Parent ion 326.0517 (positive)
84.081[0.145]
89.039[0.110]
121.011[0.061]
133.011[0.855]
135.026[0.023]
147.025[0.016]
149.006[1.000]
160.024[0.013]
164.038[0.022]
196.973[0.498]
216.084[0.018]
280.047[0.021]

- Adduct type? [M+H]+
- Provide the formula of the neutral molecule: C14H15NO4S2
- Do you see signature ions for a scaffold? 84.081 = tetrahydropyridinium (piperidine type)
- Functional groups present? carboxylic acid; sulfonamide; benzene ring; piperidine; thiophene
- 2D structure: O=C(O)C1CCCCN1S(=O)(=O)c1csc2ccccc12
- MS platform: Bruker timsTOF Pro 2
- Energy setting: 40 eV
- CCS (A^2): 175.4
